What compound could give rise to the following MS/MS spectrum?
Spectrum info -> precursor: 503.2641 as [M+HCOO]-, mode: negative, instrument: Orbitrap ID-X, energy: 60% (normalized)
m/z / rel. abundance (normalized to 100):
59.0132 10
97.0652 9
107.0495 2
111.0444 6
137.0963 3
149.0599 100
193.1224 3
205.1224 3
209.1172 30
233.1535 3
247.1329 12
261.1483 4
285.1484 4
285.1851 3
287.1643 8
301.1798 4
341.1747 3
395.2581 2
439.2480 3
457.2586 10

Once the [M+HCOO]- adduct is accounted for, M = 503.2641 - 44.9982 = 458.2659 Da.
Tolerance 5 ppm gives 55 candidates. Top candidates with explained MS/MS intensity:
C21H31FN10O -1.6 ppm, 98%
C27H38O6 -2.1 ppm, 100%
C23H34F4N4O -2.1 ppm, 99%
Looks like C27H38O6 is the answer: fragments fit, -2.1 ppm, RDBE 9.
Sub-formulas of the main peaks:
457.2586 C27H37O6-, loss of formic acid from the adduct (CH2O2)
287.1643 C18H23O3-, loss of C10H16O5
247.1329 C15H19O3-, loss of C13H20O5
209.1172 C12H17O3-, loss of C16H22O5
149.0599 C9H9O2-, loss of C19H30O6
97.0652 C6H9O-, loss of C22H30O7
59.0132 C2H3O2-, loss of C26H36O6; acetate or sugar cross-ring ion
Annotation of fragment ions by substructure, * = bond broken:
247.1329 *CC(=O)C1=C(*)C(O)CC2C(C)(C)C(=O)CCC12C
209.1172 *C1(C)C(=O)CC(C(C)CCC(=O)O)C1(*)C
97.0652 *CCC(=O)C(*)(C)C
59.0132 *CC(=O)O
The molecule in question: lucidenic acid A (C27H38O6), SMILES CC(CCC(=O)O)C1CC(=O)C2(C)C3=C(C(=O)CC12C)C1(C)CCC(=O)C(C)(C)C1CC3O.
Natural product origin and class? Terpenoids > Triterpenoids
